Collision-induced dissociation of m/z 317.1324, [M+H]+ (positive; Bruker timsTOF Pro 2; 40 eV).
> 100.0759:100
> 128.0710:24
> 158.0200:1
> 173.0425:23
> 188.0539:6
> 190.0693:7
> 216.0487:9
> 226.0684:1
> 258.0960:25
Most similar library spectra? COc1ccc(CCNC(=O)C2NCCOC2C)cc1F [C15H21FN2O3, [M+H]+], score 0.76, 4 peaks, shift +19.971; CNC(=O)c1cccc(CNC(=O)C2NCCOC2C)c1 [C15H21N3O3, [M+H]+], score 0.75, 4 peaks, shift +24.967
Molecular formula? C17H20N2O2S
2D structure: N(C)C(=O)CCCC(=O)Nc1cccc(-c2sccc2C)c1
